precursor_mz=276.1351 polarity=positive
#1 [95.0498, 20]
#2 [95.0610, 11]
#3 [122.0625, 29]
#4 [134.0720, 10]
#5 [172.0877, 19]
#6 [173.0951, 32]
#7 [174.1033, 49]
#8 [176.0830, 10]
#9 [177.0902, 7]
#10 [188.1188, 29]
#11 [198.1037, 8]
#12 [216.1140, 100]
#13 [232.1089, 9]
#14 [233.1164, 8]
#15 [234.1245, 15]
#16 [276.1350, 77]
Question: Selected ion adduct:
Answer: [M+H]+
Question: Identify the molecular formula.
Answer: C14H17N3O3
Question: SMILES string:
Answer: COC(=O)C1CCn2c(nnc2-c2cc(C)oc2C)C1
Question: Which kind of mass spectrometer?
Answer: Bruker timsTOF Pro 2
Question: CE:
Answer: 40 eV
Question: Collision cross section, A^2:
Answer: 163.6
